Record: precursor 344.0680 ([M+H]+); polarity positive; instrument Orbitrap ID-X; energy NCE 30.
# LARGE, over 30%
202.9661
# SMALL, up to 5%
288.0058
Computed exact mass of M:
343.0603
Possible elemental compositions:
C9H15F6N3S2 (-1.3 ppm), C13H15Cl2N5O2 (+1.3 ppm), C14H12F3N3O2S (+1.4 ppm), C13H14ClF4NO3 (+2.6 ppm), C13H17ClF3NO2S (-3.9 ppm); 47 CHNOPSFCl formulas within 5 ppm
Which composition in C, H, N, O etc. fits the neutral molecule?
C13H15Cl2N5O2
Precursor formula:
C13H16Cl2N5O2+
Chemical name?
N-(2-butyl-2H-tetraazol-5-yl)-3,5-dichloro-2-methoxybenzamide
Assigned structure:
CCCCn1nnc(NC(=O)c2cc(Cl)cc(Cl)c2OC)n1
